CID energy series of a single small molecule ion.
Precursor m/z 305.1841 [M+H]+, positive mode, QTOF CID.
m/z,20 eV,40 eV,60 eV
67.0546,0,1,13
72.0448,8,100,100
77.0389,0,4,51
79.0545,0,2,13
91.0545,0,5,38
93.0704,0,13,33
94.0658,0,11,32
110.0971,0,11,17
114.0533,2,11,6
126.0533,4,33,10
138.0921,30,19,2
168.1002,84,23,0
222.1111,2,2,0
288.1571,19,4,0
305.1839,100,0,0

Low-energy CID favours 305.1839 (C15H24F3N2O+), whereas high-energy CID favours 72.0448 (C3H6NO+).
{"fragments": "288.1571 C15H21F3NO+, 168.1002 C7H13F3N+, 138.0921 C8H12NO+, 126.0533 C4H7F3N+, 114.0533 C3H7F3N+, 110.0971 C7H12N+, 93.0704 C7H9+, 91.0545 C7H7+", "formula": "C15H23F3N2O", "smiles": "C(CC(F)(F)F)N(CC1CC1)C(=O)C1C2CCC(C2)C1N"}
